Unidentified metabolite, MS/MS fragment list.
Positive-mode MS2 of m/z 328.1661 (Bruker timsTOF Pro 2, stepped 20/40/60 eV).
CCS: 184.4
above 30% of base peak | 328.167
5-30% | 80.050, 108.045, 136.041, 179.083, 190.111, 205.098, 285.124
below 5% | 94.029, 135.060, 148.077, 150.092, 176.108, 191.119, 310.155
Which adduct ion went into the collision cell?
[M+H]+
Elemental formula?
C18H21N3O3
Any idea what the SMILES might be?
COc1cccc(N2CCN(C(=O)c3ncoc3C3CC3)CC2)c1
